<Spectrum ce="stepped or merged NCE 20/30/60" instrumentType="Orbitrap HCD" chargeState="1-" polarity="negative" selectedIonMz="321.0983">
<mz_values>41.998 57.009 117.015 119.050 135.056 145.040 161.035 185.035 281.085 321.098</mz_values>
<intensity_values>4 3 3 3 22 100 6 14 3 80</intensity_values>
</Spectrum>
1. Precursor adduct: [M-H]-
2. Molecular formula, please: C17H14N4O3
3. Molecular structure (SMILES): O=C(Cn1cnc2ccccc2c1=O)NNC(=O)c1ccccc1
4. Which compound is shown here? N'-[2-(4-oxoquinazolin-3-yl)acetyl]benzohydrazide
